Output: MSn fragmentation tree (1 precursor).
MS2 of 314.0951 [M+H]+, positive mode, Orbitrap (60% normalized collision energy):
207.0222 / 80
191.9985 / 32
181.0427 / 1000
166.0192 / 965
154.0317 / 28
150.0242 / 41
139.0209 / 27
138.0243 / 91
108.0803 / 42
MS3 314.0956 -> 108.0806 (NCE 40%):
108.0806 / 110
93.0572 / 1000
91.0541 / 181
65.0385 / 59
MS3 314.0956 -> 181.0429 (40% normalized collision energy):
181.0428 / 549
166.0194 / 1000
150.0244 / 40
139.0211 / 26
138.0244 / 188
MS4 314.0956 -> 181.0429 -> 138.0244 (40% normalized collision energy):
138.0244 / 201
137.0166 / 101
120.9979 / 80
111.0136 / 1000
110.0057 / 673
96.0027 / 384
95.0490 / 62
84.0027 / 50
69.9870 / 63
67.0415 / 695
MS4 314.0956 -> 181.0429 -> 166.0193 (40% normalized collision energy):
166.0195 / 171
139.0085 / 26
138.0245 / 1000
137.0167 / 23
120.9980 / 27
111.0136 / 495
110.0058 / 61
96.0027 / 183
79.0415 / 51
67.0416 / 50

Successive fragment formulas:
C16H16N3O2S+ -(C9H6N2O2S)-> C7H10N+
C16H16N3O2S+ -(C8H7NO)-> C8H9N2OS+ -(C2H3O)-> C6H6N2S+
C16H16N3O2S+ -(C8H7NO)-> C8H9N2OS+ -(CH3)-> C7H6N2OS+
FORMULA: C16H15N3O2S
SMILES: c12ccc(OC)cc1sc(NC(=O)Nc1cccc(C)c1)n2
